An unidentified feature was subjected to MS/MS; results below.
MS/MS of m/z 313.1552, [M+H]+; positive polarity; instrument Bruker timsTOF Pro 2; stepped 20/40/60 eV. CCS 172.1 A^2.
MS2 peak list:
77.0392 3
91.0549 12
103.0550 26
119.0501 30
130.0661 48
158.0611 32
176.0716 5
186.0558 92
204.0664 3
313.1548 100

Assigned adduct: [M+H]+. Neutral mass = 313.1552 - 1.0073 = 312.1479 Da.
37 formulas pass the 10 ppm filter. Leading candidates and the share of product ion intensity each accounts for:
C18H20N2O3 +1.7 ppm, 100%
C8H18F2N8O3 +3.0 ppm, 72%
C13H21ClN6O +4.4 ppm, 87%
The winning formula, C18H20N2O3, shows a +1.7 ppm deviation and RDBE 10.
So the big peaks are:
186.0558 C11H8NO2+, loss of C7H13NO
176.0716 C10H10NO2+, loss of C8H11NO
158.0611 C10H8NO+, loss of C8H13NO2
130.0661 C9H8N+, loss of C9H13NO3
119.0501 C8H7O+, loss of C10H14N2O2
91.0549 C7H7+, loss of C11H14N2O3
Answer: C18H20N2O3, Cc1ccc(-c2ocnc2C(=O)N2CCC3(CCOC3)C2)cc1
